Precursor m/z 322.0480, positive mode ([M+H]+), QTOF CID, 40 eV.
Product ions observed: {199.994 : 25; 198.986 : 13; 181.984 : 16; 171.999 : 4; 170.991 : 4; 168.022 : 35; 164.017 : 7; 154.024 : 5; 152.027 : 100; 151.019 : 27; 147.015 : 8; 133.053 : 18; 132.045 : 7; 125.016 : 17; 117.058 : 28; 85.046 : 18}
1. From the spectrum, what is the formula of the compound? C13H14ClF2NO2S
2. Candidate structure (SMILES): O=S(=O)(CC1CC(F)(F)C1)N1CCc2cc(Cl)ccc21
